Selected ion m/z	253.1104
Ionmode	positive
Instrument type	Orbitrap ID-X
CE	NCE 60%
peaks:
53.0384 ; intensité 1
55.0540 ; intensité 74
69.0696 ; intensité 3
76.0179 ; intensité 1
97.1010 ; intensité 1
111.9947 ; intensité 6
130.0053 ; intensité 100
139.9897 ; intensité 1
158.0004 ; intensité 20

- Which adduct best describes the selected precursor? [M+H]+
- m/z 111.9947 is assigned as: C5H3ClN+
- MolecularFormula: C13H17ClN2O
- Functional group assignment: amide, pyridine, aryl chloride
- Enter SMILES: CC(NC(=O)c1ncccc1Cl)C1CCCC1
